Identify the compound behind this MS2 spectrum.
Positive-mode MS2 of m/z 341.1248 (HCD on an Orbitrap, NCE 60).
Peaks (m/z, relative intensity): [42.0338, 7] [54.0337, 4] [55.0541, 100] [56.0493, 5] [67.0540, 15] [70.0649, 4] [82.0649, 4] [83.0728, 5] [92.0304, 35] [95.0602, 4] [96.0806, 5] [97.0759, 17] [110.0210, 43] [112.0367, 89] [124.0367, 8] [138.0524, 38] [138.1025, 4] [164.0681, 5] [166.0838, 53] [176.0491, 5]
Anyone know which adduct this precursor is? [M+H]+
Assigned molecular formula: C12H19F3N4O2S
Please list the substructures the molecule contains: tertiary amine, sulfonamide, piperidine, pyrazole, trifluoromethyl
Annotated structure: Cc1cnn(C)c1S(=O)(=O)NC1CCN(CC(F)(F)F)CC1
